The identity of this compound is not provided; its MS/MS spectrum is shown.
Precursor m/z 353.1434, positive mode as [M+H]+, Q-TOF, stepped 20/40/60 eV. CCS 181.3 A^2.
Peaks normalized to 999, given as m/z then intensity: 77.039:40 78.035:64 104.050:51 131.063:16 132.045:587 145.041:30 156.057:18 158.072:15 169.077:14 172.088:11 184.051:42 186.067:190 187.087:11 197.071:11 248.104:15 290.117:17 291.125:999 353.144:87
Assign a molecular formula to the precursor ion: C19H21N4OS+
Formula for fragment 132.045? C8H6NO+
Neutral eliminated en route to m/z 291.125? C2H6S
Give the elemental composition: C19H20N4OS
Unsaturation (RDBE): 12
Structure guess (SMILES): CCSCc1cccc(NC(=O)c2cnn(-c3ccccn3)c2C)c1
